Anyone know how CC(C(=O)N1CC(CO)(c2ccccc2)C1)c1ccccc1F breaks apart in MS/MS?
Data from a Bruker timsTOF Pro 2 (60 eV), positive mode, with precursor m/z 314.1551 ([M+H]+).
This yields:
dominant: m/z 103.055 123.061 [C8H8F+]
intermediate: m/z 77.039 91.055 115.055 128.063 129.070 [C10H9+]
minor: m/z 97.045 [C6H6F+] 101.040 102.046 [C8H6+] 117.071 121.046 [C8H6F+] 127.055 [C10H7+]
